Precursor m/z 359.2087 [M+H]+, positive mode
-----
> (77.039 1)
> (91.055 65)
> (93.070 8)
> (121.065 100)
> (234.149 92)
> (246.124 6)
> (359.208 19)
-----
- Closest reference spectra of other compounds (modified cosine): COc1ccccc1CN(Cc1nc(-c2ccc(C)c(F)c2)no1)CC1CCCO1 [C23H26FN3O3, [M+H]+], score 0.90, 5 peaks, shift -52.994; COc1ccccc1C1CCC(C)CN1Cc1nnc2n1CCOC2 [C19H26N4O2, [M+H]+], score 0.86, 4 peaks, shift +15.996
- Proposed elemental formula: C19H26N4O3
- Double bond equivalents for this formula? 9
- Structure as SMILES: COc1ccccc1CN(Cc1nnc2n1CCOC2)CC1CCCO1
- Instrument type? Bruker timsTOF Pro 2
- Which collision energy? stepped 20/40/60 eV
- CCS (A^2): 179.1
